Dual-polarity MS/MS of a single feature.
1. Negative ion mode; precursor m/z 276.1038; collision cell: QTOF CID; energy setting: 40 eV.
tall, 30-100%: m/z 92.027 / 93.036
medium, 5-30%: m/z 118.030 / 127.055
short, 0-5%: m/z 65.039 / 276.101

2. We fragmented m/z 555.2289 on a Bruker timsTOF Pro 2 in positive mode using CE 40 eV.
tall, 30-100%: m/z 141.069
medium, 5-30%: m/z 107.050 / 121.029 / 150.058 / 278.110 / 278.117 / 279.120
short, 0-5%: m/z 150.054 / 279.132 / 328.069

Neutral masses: 277.1111 from 276.1038 as [M-H]-, 277.1108 from 555.2289 as [2M+H]+.
Question: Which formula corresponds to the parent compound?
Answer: C18H15NO2
Question: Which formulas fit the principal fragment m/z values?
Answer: from the [M-H]- precursor, 127.055 C10H7-; 118.030 C7H4NO-; 93.036 C6H5O-; 92.027 C6H4O-
Question: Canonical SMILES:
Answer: O=C(NCc1ccc2ccccc2c1)c1cccc(O)c1
